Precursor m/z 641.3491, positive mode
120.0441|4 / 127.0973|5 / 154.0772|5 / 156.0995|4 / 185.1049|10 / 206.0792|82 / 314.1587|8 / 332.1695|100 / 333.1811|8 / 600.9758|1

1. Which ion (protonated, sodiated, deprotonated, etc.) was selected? [2M+Na]+
2. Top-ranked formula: C14H23N5O3
3. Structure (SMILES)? CCn1nc(C)nc1NC(=O)CN1CCCCC(OC)C1=O
4. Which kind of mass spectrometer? Bruker timsTOF Pro 2
5. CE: 60 eV
6. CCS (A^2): 252.3
